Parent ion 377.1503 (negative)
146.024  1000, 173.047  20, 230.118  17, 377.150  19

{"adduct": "[M-H]-", "neutral_mass": "378.1580", "formula": "C22H22N2O4", "rdbe": "13", "smiles": "C(=O)(NCc1cccc2c1CCOC2)C(C)(C)N1C(=O)c2ccccc2C1=O", "instrument": "Orbitrap ID-X", "collision_energy": "30% (normalized)"}
